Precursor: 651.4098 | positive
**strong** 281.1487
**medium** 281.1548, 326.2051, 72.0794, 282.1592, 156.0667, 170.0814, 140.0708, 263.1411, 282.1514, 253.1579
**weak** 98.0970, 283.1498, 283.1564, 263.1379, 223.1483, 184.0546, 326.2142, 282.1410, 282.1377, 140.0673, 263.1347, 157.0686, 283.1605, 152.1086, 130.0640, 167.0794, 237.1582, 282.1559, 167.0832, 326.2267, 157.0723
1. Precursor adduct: [2M+H]+
2. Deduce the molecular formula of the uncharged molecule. C16H27N3O4
3. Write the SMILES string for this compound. CN(C)CCN(CC(=O)O)C(=O)C1CC(=O)N(C2CCCC2)C1
4. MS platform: Bruker timsTOF Pro 2
5. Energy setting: 60 eV
6. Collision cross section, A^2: 249.9
